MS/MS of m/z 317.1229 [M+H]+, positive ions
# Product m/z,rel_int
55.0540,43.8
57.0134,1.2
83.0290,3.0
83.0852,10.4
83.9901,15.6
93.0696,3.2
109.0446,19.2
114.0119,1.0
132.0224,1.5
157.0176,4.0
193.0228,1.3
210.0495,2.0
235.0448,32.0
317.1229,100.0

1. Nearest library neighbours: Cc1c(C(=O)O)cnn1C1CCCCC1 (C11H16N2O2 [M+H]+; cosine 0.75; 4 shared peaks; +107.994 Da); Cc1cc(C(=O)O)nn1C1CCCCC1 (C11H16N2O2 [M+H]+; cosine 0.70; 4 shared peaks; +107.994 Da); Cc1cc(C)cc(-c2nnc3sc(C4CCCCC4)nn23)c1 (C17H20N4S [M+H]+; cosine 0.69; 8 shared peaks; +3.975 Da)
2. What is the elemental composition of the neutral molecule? C16H17FN4S
3. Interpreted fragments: 235.0448 C10H8FN4S+, 109.0446 C7H6F+, 93.0696 C7H9+, 83.0852 C6H11+, 55.0540 C4H7+
4. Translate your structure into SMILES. Fc1ccc(Cc2nnc3sc(C4CCCCC4)nn23)cc1
5. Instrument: Orbitrap ID-X, MSn scans merged into one pseudo-MS2
6. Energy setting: merged NCE 20/40/45/60
